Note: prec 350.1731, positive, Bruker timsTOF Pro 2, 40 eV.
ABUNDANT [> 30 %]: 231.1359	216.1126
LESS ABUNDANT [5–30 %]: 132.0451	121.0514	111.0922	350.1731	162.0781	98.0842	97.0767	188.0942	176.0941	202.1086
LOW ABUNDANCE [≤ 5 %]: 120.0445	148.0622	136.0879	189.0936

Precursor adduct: [M+H]+. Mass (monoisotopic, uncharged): 349.1651. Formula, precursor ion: C18H20N7O+. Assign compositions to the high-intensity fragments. 231.1359 C11H15N6+; 216.1126 C12H14N3O+; 162.0781 C7H8N5+; 132.0451 C8H6NO+; 121.0514 C5H5N4+; 111.0922 C6H11N2+; 98.0842 C5H10N2+; 97.0767 C5H9N2+. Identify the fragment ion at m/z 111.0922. C6H11N2+. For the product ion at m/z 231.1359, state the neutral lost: C7H5NO. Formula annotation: C18H19N7O. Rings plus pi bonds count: 13. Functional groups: tertiary amine; aniline nitrogen; benzene ring; piperazine. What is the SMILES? CC1CN(Cc2nc3ccccc3o2)CCN1c1ccc2nncn2n1.
